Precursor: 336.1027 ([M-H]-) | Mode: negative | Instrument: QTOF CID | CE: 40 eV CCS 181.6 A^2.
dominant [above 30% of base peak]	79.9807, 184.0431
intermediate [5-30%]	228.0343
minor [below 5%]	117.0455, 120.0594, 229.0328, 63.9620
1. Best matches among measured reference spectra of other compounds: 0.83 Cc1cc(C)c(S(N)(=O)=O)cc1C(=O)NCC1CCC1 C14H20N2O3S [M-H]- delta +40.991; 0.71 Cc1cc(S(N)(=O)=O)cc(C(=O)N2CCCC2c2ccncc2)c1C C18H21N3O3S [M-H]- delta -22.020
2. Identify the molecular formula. C15H19N3O4S
3. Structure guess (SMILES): OC(=O)c1cc(C)c(C)c(S(=O)(=O)NCc2cc(CC)n[nH]2)c1
4. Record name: 3-{[(3-ethyl-1H-pyrazol-5-yl)methyl]sulfamoyl}-4,5-dimethylbenzoic acid
